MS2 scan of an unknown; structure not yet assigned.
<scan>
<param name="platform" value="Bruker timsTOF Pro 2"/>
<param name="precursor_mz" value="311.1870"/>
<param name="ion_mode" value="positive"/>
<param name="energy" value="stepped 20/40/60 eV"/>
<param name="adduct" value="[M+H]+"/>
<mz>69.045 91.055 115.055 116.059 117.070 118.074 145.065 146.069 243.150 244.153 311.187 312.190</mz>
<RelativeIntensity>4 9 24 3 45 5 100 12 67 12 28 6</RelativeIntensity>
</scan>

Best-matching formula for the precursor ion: C18H23N4O+. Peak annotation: 243.150 C15H19N2O+, 145.065 C10H9O+, 117.070 C9H9+, 115.055 C9H7+, 91.055 C7H7+. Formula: C18H22N4O. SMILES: CN1CCN(C(=O)c2cccc3c2CCC3)CC1c1ncc[nH]1.
